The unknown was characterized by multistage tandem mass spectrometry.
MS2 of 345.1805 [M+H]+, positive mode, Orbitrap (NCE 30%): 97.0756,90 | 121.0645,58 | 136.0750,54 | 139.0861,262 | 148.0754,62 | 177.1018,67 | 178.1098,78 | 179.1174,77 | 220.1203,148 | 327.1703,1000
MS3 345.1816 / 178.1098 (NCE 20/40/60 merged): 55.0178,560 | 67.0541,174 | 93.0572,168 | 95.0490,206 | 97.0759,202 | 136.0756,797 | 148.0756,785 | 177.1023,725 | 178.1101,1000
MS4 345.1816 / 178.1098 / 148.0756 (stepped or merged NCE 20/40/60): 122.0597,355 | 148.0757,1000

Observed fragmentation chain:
C19H25N2O4+, minus C9H11O3 gives C10H14N2O+, minus CH4N gives C9H10NO+
Formula: C19H24N2O4
Smiles: Cc1ccccc1OCC(=O)N1CCN(CC(O)c2ccco2)CC1
